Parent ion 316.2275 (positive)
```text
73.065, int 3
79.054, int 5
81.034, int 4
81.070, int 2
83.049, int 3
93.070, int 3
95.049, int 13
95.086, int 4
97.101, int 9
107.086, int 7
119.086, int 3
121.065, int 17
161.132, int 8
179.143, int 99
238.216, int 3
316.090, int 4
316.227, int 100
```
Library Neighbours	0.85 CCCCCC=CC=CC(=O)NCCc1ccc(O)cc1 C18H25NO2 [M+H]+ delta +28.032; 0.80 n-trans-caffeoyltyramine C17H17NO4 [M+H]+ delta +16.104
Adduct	[M+H]+
Formula	C20H29NO2
Fragments	179.143 C12H19O+; 161.132 C12H17+; 121.065 C8H9O+; 107.086 C8H11+; 97.101 C7H13+; 95.049 C6H7O+; 81.034 C5H5O+; 79.054 C6H7+
Class	Phenols / 1-hydroxy-2-unsubstituted benzenoids
Np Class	Alkaloids; Peptide alkaloids
Smiles	CCCCCCCC=CC=CC(=O)NCCc1ccc(O)cc1
Name	(2E,4E)-N-[2-(4-hydroxyphenyl)ethyl]dodeca-2,4-dienamide
Reported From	Anacyclus pyrethrum
Instrument	Orbitrap ID-X
Collision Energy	NCE 20
